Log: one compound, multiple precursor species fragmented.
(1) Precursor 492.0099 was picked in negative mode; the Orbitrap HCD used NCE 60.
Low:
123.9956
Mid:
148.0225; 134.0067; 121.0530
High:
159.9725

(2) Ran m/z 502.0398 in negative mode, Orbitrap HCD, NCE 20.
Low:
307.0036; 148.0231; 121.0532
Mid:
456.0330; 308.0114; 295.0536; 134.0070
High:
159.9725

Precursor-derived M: 457.0405 from 492.0099 as [M+Cl]-; 457.0416 from 502.0398 as [M+HCOO]-.
- What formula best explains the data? C22H17Cl2N3O2S
- Fragmentation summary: from the [M+HCOO]- precursor, 456.0330 C22H16Cl2N3O2S-; 159.9725 C6H4Cl2N-; 134.0070 C7H4NS-
- Structure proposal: Clc1ccc(NC(=O)Nc2ccc(OCc3nc4ccccc4s3)cc2C)cc1Cl
- Compound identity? diflapolin
